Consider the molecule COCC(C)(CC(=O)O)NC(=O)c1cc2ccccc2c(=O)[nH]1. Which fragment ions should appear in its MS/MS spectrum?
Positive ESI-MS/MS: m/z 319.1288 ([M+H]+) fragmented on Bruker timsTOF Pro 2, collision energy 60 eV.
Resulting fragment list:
n	m/z	RA
1	81.0337	0.03
2	85.0658	0.04
3	89.0394	1.00
4	99.0448	0.03
5	117.0341	0.17
6	144.0450	0.93
7	153.0455	0.14
8	162.0558	0.04
9	171.0568	0.03
